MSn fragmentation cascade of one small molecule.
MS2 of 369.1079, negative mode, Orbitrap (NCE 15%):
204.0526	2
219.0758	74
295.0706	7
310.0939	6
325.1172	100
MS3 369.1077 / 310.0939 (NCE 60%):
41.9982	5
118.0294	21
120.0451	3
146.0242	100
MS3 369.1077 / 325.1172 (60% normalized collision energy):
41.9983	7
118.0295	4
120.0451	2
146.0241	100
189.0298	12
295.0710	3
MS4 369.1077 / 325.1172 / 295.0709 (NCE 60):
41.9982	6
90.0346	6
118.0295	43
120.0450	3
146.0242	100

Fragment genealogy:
C19H17N2O6-, minus C2H3O2 gives C17H14N2O4-
C19H17N2O6-, minus CO2 gives C18H17N2O4-, minus C2H6 gives C16H11N2O4-
1. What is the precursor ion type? [M-H]-
2. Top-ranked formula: C19H18N2O6
3. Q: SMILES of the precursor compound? c12[nH]c(C(=O)NC(C(=O)O)c3ccc(O)cc3)cc1c(OC)ccc2OC
4. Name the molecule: (2R)-(((4,7-dimethoxy-1H-indol-2-yl)carbonyl)amino)(4-hydroxyphenyl)ethanoic acid
